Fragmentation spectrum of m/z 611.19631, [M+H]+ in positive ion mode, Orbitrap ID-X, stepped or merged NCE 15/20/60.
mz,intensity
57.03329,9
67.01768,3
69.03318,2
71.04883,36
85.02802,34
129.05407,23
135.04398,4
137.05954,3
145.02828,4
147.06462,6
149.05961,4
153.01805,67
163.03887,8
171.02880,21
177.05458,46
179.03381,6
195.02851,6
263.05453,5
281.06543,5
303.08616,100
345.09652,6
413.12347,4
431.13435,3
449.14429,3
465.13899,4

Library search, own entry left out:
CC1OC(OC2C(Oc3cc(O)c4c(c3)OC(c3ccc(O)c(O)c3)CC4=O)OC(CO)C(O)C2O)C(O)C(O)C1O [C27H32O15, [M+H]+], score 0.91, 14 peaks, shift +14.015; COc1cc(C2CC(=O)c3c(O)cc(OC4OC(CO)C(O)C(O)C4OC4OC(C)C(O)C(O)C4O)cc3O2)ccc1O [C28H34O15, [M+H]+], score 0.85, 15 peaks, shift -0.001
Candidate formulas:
C23H41Cl2FN2O9S (-0.6 ppm), C28H34O15 (-1.2 ppm), C26H34Cl2FN8O2P (-2.1 ppm), C27H32F2N4O8S (-3.0 ppm), C21H31F5N4O11 (-3.1 ppm); 451 CHNOPSFCl formulas within 5 ppm
Which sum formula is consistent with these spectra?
C28H34O15
Which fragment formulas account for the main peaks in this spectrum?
303.08616 C16H15O6+; 177.05458 C10H9O3+; 171.02880 C7H7O5+; 153.01805 C7H5O4+; 129.05407 C6H9O3+; 85.02802 C4H5O2+; 71.04883 C4H7O+; 57.03329 C3H5O+
Class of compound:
Flavonoids / Flavonoid glycosides
NP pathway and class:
Shikimates and Phenylpropanoids > Flavonoids
Proposed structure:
COc1ccc(C2CC(=O)c3c(O)cc(OC4OC(COC5OC(C)C(O)C(O)C5O)C(O)C(O)C4O)cc3O2)cc1O
Identity:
hesperidin
Natural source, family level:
Rutaceae
